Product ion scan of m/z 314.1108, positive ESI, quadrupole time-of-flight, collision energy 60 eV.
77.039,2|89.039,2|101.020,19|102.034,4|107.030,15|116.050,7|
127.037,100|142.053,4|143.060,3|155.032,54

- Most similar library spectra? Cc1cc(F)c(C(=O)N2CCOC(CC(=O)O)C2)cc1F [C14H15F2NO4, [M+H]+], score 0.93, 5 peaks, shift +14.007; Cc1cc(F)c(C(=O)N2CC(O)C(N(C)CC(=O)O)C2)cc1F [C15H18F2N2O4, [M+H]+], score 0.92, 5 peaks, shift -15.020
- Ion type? [M+H]+
- Molecule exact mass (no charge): 313.1027
- Candidate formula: C17H13F2N3O
- Predicted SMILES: Cc1cc(F)c(C(=O)Nc2ccccc2-c2ncc[nH]2)cc1F
- Exam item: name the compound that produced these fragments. 2,5-difluoro-N-[2-(1H-imidazol-2-yl)phenyl]-4-methylbenzamide
